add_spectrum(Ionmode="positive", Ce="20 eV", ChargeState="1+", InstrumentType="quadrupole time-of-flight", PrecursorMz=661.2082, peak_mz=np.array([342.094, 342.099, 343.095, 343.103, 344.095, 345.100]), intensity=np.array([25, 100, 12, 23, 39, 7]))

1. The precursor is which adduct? [2M+Na]+
2. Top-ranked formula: C16H18ClN3O2
